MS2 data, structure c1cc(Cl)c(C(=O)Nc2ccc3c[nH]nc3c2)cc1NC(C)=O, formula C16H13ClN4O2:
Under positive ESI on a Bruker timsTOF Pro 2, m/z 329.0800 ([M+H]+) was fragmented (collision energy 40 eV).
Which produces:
No. | m/z (Th) | relative abundance | assignment
1 | 196.0165 | 100 | C9H7ClNO2+
2 | 168.0218 | 40 | C8H7ClNO+
3 | 154.9902 | 4 | 
4 | 154.0064 | 11 | C7H5ClNO+
5 | 140.0266 | 2 | C7H7ClN+
6 | 135.0556 | 2 | C7H7N2O+
7 | 126.9953 | 6 | 
8 | 126.0112 | 12 | C6H5ClN+
9 | 99.0003 | 7 | 
CCS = 173.8
